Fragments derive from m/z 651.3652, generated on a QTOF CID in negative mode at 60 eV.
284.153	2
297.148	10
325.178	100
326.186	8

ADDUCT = [2M-H]-
FORMULA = C17H22N6O
FRAGMENTS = 325.178 C17H21N6O-, 297.148 C15H17N6O-
SMILES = c1(C2CCN(c3cc(C)nc(C4CCC4)n3)C2)cc(O)nc(N)n1
NAME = 2-amino-6-[1-(2-cyclobutyl-6-methylpyrimidin-4-yl)pyrrolidin-3-yl]pyrimidin-4-ol
